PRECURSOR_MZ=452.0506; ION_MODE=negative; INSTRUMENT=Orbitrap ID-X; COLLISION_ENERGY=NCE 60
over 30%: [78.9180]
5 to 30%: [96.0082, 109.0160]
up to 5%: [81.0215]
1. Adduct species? [M-H]-
2. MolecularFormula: C23H20BrNO4
3. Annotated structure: CC(C)C(C(=O)O)N1C(=O)C2C3c4ccccc4C(Br)(c4ccccc43)C2C1=O
